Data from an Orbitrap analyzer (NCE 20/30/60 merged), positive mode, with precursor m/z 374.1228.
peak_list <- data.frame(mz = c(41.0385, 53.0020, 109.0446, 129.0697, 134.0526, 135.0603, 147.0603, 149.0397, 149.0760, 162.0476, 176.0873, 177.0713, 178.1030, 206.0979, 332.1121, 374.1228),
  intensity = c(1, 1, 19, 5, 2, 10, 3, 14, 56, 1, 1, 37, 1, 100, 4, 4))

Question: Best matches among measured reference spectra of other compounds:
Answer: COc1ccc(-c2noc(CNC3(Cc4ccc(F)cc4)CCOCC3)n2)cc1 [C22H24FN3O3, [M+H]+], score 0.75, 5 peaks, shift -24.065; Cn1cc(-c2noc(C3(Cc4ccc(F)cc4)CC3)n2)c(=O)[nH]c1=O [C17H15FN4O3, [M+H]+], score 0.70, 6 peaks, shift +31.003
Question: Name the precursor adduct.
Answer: [M+H]+
Question: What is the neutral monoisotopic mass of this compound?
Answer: 373.1148
Question: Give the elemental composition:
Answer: C20H20FNO3S
Question: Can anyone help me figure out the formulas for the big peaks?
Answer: 206.0979 C12H13FNO+; 177.0713 C11H10FO+; 149.0760 C10H10F+; 149.0397 C9H6FO+; 109.0446 C7H6F+
Question: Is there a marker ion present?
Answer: 109.0446 = fluorobenzyl
Question: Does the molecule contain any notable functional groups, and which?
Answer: ester; ketone; tertiary amine; benzene ring; thiophene; aryl fluoride
Question: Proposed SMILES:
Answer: CC(=O)Oc1cc2c(s1)CCN(C(C(=O)C1CC1)c1ccccc1F)C2
Question: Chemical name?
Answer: Prasugrel
